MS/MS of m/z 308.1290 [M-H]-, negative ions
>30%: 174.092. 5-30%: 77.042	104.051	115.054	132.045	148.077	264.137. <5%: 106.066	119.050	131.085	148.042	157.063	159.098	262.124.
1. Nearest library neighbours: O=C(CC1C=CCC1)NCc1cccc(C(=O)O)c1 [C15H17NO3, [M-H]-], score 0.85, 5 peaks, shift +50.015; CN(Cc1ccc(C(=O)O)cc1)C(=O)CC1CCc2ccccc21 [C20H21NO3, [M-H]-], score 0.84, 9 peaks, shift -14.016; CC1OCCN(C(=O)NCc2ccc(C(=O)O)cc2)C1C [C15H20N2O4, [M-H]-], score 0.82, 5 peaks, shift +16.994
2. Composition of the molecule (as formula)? C19H19NO3
3. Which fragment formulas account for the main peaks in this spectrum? 264.137 C18H18NO-; 174.092 C11H12NO-; 148.077 C9H10NO-; 132.045 C8H6NO-; 131.085 C10H11-; 115.054 C9H7-; 104.051 C7H6N-
4. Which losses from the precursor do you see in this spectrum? CO2 (carbon dioxide) to 264.137
5. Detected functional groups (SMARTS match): carboxylic acid, amide, benzene ring
6. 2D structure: O=C(CC1CCc2ccccc21)NCc1cccc(C(=O)O)c1
7. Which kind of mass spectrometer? Bruker timsTOF Pro 2
8. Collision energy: 40 eV
9. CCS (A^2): 175.3
